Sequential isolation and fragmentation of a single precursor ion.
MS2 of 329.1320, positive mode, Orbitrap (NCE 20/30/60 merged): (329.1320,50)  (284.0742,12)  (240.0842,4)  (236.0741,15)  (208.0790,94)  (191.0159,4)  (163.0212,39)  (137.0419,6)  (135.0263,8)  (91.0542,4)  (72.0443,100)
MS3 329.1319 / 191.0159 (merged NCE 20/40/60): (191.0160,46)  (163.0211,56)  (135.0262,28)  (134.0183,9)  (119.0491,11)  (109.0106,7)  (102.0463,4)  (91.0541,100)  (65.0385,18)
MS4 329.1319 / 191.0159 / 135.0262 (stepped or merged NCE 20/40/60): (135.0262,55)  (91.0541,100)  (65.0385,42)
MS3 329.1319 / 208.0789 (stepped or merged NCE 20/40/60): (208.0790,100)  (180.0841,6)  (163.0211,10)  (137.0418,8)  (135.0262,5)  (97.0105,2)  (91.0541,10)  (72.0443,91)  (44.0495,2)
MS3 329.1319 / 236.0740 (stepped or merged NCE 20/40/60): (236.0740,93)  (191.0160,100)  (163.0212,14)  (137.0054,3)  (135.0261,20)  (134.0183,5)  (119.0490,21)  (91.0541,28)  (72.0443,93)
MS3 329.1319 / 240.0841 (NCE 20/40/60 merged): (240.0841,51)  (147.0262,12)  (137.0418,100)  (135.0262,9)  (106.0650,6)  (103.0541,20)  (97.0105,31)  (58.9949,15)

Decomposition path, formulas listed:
C18H21N2O2S+, minus C8H14N2 gives C10H7O2S+, minus C2O2 gives C8H7S+
C18H21N2O2S+, minus C7H7NO gives C11H14NOS+
C18H21N2O2S+, minus C6H7N gives C12H14NO2S+
C18H21N2O2S+, minus C3H7NO2 gives C15H14NS+
1. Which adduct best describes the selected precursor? [M+H]+
2. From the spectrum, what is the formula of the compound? C18H20N2O2S
3. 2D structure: CN(C)C(=O)c1cc2c(s1)CCC(C(=O)Nc1ccccc1)C2
4. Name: N2,N2-DIMETHYL-N5-PHENYL-4,5,6,7-TETRAHYDRO-1-BENZOTHIOPHENE-2,5-DICARBOXAMIDE
